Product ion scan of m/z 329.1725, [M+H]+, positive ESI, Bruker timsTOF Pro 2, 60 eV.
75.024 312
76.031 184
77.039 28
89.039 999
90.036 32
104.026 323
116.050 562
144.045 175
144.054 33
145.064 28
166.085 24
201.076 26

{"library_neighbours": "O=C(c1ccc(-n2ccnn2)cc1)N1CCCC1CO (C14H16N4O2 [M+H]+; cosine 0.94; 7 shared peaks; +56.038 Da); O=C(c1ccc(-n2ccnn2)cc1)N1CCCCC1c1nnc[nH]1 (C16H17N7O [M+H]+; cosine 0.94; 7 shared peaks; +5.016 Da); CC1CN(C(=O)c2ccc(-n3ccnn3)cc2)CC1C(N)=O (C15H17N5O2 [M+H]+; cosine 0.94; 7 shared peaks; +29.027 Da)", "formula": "C16H20N6O2", "fragments": "116.050 C8H6N+; 89.039 C7H5+; 75.024 C6H3+", "rdbe": "10", "smiles": "CCNC(=O)N1CCN(C(=O)c2ccc(-n3ccnn3)cc2)CC1"}
